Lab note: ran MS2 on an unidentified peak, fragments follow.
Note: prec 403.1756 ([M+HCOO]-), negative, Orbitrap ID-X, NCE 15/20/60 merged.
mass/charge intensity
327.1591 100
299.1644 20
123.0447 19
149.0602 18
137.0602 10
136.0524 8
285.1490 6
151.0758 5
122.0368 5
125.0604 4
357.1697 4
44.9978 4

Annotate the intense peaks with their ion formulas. 327.1591 C20H23O4-, 299.1644 C19H23O3-, 123.0447 C7H7O2-. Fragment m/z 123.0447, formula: C7H7O2-. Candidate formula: C21H26O5. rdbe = 9. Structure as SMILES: OC1(C(=O)CO)CCC2C3CCC4=CC(=O)C=CC4(C)C3C(=O)CC21C. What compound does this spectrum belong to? prednisone.
